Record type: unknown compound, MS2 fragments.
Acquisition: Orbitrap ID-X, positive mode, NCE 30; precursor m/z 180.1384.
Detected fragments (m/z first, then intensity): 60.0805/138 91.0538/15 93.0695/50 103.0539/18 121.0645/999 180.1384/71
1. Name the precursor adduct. [M]+
2. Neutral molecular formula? C11H18NO+
3. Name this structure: Candicine
4. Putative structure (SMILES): C[N+](C)(C)CCc1ccc(O)cc1
5. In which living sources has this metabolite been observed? Zanthoxylum rhoifolium, Zanthoxylum martinicense
